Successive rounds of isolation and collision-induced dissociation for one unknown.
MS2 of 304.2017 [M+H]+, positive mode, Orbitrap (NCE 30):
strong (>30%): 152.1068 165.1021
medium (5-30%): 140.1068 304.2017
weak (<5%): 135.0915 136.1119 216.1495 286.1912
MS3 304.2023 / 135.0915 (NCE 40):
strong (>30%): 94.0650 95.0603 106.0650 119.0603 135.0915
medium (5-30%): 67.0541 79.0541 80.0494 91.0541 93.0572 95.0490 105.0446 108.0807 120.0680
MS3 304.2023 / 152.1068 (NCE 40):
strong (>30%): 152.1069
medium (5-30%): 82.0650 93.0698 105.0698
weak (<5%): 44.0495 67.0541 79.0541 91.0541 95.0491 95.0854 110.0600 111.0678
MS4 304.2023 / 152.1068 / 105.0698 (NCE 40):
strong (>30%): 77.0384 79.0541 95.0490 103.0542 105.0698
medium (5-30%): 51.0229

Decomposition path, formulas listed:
C17H26N3O2+, minus C9H15NO2 gives C8H11N2+
C17H26N3O2+, minus C8H12N2O gives C9H14NO+, minus CH5NO gives C8H9+
{"formula": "C17H25N3O2", "smiles": "Cn1nccc1C1OCCC1CN1CC2CC3CC2C1C3O"}
